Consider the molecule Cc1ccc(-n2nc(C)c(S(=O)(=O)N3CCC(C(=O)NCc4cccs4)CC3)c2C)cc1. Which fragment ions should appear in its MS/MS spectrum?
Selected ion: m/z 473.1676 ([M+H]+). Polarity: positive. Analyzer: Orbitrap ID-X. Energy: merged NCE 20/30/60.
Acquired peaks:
97.010 | 100 C5H5S+; 132.080 | 25; 185.107 | 7 C12H13N2+;
187.123 | 17 C12H15N2+; 249.069 | 19 C12H13N2O2S+; 283.127 | 10;
360.139 | 7 C18H22N3O3S+; 473.169 | 16 C23H29N4O3S2+
